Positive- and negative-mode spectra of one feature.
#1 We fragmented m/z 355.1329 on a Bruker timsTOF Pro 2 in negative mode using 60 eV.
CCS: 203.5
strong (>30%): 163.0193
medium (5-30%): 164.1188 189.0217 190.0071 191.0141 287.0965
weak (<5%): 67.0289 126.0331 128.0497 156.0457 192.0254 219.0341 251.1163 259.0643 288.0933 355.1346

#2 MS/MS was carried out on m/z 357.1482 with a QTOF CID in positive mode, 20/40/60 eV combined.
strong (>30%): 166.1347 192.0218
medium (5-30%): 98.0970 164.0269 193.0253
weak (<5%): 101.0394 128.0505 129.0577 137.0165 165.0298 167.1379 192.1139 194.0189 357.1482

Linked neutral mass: 356.1402 from 355.1329 as [M-H]-; 356.1409 from 357.1482 as [M+H]+
Formula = C19H21ClN4O
Fragments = from the [M-H]- precursor, 287.0965 C16H16ClN2O-, 219.0341 C11H8ClN2O-, 190.0071 C10H5ClNO-, 189.0217 C10H6ClN2-, 164.1188 C9H14N3-
Smiles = c1cc(Cl)cc2c(C(=O)N3CCC(Cn4cccn4)CC3)c(C)[nH]c12
